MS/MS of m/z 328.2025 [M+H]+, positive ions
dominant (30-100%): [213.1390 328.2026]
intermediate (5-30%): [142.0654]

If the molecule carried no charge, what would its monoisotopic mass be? 327.1947. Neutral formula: C19H25N3O2. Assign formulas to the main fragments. 213.1390 C14H17N2+; 142.0654 C10H8N+. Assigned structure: C(NC(C(=O)N1CCOCC1)C(C)C)c1cccc2cccnc12. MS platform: Bruker timsTOF Pro 2. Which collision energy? 20 eV. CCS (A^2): 179.8.
